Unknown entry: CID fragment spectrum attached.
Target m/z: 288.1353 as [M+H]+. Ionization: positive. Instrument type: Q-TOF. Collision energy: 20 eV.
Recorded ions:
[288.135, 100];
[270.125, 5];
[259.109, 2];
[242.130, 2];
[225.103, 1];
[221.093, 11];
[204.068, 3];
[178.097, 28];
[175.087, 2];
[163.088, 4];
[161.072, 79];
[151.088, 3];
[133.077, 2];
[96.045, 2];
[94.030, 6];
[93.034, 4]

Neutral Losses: H2O (water) to 270.125
Formula: C15H17N3O3
Smiles: Cc1nc(C2CC2)ncc1C(=O)NC1CC2(C(=O)O)CC12
Name: rac-(1R,3S,4S)-3-(2-cyclopropyl-4-methylpyrimidine-5-amido)bicyclo[2.1.0]pentane-1-carboxylic acid
